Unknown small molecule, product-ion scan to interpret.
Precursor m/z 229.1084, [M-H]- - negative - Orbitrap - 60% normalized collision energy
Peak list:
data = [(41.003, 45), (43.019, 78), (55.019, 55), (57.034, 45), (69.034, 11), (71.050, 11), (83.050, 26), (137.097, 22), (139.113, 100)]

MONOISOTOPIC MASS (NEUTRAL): 230.1154. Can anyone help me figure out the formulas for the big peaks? 139.113 C9H15O-; 137.097 C9H13O-; 83.050 C5H7O-; 69.034 C4H5O-; 57.034 C3H5O-; 55.019 C3H3O-; 43.019 C2H3O-; 41.003 C2HO-. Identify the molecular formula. C11H18O5. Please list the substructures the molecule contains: carboxylic acid; alcohol. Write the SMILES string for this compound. C=C(C(=O)O)C(CCCCCCO)C(=O)O.
